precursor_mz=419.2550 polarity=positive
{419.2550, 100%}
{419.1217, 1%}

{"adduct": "[M+H]+", "neutral_mass": "418.2481", "candidate_formulas": "C16H31F5N6O (-0.5 ppm), C24H30N6O (-0.9 ppm), C23H34N2O5 (+2.3 ppm), C17H36F2N2O7 (-3.2 ppm); 36 CHNOPSFCl formulas within 5 ppm", "formula": "C24H30N6O", "instrument": "Orbitrap ID-X", "collision_energy": "20% (normalized)"}
